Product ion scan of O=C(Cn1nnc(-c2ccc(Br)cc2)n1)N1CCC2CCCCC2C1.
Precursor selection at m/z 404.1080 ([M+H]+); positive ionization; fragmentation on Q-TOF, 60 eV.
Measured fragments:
| m/z | rel. int. |
|---|---|
| 67.055 | 39 |
| 79.054 | 26 |
| 81.070 | 100 |
| 93.070 | 14 |
| 95.086 | 33 |
| 109.102 | 66 |
| 138.128 | 97 |
| 152.144 | 79 |
Collision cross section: 198.1
